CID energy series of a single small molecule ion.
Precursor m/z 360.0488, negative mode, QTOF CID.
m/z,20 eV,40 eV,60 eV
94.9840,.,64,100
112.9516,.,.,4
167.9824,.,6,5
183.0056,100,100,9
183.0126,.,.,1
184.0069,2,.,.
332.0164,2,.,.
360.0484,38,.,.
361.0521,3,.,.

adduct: [M-H]-
fragments: 183.0056 C7H7N2S2-
formula: C16H15N3O3S2
smiles: CN(C)c1nc2sc(C(=O)Nc3ccc4c(c3)OCCO4)cc2s1
name: N-(2,3-dihydro-1,4-benzodioxin-6-yl)-2-(dimethylamino)thieno[2,3-d][1,3]thiazole-5-carboxamide
